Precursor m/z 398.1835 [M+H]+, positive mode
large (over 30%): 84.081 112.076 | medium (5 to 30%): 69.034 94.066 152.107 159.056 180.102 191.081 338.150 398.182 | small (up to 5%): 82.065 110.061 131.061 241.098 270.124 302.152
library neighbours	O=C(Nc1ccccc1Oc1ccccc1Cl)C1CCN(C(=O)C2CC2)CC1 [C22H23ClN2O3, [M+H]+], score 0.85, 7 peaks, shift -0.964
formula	C20H23N5O4
fragments	180.102 C10H14NO2+; 152.107 C9H14NO+; 112.076 C6H10NO+; 110.061 C6H8NO+; 94.066 C6H8N+; 84.081 C5H10N+; 69.034 C4H5O+
diagnostic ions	84.081 = tetrahydropyridinium (piperidine type)
smiles	COC(=O)c1cn(-c2ccc(NC(=O)C3CCN(C(=O)C4CC4)CC3)cc2)nn1
name	methyl 1-[4-(1-cyclopropanecarbonylpiperidine-4-amido)phenyl]-1H-1,2,3-triazole-4-carboxylate
instrument	Bruker timsTOF Pro 2
collision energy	stepped 20/40/60 eV
ccs	209.4
